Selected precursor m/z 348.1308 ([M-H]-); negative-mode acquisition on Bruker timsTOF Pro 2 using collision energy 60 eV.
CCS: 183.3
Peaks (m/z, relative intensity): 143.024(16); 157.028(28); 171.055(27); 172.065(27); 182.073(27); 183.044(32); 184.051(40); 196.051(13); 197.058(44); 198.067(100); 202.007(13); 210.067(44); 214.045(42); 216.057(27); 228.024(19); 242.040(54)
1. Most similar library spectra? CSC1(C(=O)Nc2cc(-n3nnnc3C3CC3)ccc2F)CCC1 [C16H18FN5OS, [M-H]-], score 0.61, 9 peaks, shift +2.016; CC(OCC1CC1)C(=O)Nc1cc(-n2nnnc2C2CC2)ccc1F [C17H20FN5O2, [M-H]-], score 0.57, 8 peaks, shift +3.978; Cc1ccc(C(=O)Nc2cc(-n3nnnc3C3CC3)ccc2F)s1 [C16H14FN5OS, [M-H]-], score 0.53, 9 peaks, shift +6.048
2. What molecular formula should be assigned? C16H20FN5OS
3. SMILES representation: CC(C)(C)SCC(=O)Nc1cc(-n2nnnc2C2CC2)ccc1F
